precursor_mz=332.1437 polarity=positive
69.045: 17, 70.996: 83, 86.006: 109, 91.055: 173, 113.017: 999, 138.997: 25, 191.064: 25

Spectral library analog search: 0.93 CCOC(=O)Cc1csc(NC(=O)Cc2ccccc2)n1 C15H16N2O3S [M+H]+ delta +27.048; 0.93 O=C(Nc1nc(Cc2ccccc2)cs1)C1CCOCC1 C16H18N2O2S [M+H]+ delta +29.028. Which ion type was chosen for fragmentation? [M+H]+. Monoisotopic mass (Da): 331.1354. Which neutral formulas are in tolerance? C17H18F5N (+1.5 ppm), C15H15F2N7 (+2.2 ppm), C17H21N3O2S (+2.9 ppm), C11H21ClF3N5O (-6.8 ppm); 53 CHNOPSFCl formulas within 10 ppm. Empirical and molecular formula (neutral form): C17H21N3O2S. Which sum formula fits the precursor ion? C17H22N3O2S+. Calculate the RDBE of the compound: 9. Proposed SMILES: O=C(Nc1nc(Cc2ccccc2)cs1)NC1CCC(O)CC1. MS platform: Bruker timsTOF Pro 2. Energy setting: 60 eV. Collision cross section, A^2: 186.6.
